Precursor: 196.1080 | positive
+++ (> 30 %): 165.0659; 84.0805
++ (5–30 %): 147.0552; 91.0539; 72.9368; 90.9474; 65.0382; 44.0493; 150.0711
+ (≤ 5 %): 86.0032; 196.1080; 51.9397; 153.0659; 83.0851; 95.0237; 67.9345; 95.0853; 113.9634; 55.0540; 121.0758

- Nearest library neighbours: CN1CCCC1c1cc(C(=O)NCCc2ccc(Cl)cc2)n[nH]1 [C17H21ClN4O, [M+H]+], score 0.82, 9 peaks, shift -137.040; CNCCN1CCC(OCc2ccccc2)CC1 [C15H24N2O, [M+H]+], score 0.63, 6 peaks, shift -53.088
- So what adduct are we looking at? [M+H]+
- Neutral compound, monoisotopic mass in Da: 195.1008
- Possible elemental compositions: C9H13N3O2 (-0.3 ppm)
- Identify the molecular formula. C9H13N3O2
- Main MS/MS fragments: 165.0659 C8H9N2O2+, 153.0659 C7H9N2O2+, 147.0552 C8H7N2O+, 95.0237 C4H3N2O+, 84.0805 C5H10N+, 65.0382 C5H5+, 44.0493 C2H6N+
- What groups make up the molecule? carboxylic acid; tertiary amine; pyrrolidine; pyrazole
- Putative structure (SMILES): CN1CCCC1c1cc(C(=O)O)n[nH]1
- MS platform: Orbitrap ID-X
- Which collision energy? NCE 45
